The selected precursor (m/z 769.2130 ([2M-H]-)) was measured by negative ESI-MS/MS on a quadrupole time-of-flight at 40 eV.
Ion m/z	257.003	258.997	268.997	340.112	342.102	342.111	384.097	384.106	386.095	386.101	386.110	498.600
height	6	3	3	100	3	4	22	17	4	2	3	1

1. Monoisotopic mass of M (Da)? 385.1096
2. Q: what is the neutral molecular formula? C19H19N3O4S
3. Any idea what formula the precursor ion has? C38H37N6O8S2-
4. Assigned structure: Cc1cc(C(=O)Nc2ccc3sc(C(=O)O)cc3c2)n(C2CCOCC2)n1
